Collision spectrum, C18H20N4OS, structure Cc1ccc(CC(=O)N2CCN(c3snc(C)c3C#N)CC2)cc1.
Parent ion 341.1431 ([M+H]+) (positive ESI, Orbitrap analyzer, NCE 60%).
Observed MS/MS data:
-----
[44.0494,3%]
[58.9948,3%]
[71.0601,2%]
[79.0539,6%]
[83.9899,2%]
[85.0757,10%]
[95.0488,3%]
[103.0539,4%]
[105.0696,100%]
[125.0165,5%]
[139.0323,2%]
[165.0479,3%]
[166.0431,5%]
-----
